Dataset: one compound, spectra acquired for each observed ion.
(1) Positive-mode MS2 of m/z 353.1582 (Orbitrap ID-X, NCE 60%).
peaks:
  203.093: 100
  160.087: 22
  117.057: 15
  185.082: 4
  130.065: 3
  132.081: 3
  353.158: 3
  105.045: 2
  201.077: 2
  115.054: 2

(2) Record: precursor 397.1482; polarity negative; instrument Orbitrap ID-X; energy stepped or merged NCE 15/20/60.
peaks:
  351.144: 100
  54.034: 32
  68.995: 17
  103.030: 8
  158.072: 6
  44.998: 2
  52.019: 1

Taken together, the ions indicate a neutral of 352.1509 from 353.1582 as [M+H]+, 352.1500 from 397.1482 as [M+HCOO]-.
- Empirical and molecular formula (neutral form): C17H19F3N4O
- Give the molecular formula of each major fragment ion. from the [M+HCOO]- precursor, 351.144 C17H18F3N4O-, 158.072 C9H8N3-, 68.995 CF3-
- SMILES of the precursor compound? Cn1nc(-c2cccnc2)cc1C(=O)NC1(C(F)(F)F)CCCCC1
